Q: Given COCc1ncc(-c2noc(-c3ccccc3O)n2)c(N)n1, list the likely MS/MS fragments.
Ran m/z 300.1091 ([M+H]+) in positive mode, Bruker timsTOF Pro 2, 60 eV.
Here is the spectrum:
S (over 30%): 93.0338, 121.0290. M (5 to 30%): 65.0390, 106.0405, 108.0436, 119.0484, 121.0514, 148.0624.
Collision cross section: 167.1
